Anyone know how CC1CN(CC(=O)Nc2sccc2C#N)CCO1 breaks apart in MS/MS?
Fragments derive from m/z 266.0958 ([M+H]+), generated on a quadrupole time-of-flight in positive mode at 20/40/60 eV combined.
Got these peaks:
70.065 8 C4H8N+
84.081 8 C5H10N+
85.052 3 C4H7NO+
86.097 3 C5H12N+
96.081 6 C6H10N+
99.068 3 C5H9NO+
114.092 100 C6H12NO+
137.017 6 C6H5N2S+
151.033 2 C7H7N2S+
208.055 15 C9H10N3OS+
266.096 55 C12H16N3O2S+
